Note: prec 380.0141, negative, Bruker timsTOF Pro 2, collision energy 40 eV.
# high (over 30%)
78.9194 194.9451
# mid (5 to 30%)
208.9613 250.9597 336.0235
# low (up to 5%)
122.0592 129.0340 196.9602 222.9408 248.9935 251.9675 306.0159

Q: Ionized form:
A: [M-H]-
Q: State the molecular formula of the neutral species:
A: C16H16BrNO5
Q: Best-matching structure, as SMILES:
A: O=C(O)CN(C(=O)c1cc2cc(Br)ccc2o1)C1CCOCC1
